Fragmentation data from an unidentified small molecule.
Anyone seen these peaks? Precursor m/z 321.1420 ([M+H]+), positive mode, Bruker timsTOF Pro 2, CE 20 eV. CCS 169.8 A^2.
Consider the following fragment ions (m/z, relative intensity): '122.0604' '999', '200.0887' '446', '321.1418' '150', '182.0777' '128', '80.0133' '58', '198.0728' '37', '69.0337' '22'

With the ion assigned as [M+H]+, the free molecule has mass 321.1420 - 1.0073 = 320.1347.
Of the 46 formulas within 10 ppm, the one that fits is C17H18F2N2O2 (+3.4 ppm, RDBE 9).
The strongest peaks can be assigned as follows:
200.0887 C10H12F2NO+, loss of C7H7NO
198.0728 C10H10F2NO+, loss of C7H9NO
182.0777 C10H10F2N+, loss of C7H9NO2
122.0604 C7H8NO+, loss of C10H11F2NO
80.0133 C4H2NO+, loss of C13H17F2NO
Structural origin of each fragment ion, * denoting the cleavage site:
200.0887 *N1CC(O)CC1c1cc(F)ccc1F
198.0728 *N1CC(O)CC1c1cc(F)ccc1F
182.0777 *C1CC(c2cc(F)ccc2F)N(*)C1
122.0604 *Cc1cnoc1C1CC1
This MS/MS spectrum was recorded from OC1CC(c2cc(F)ccc2F)N(Cc2cnoc2C2CC2)C1, which has the formula C17H18F2N2O2.
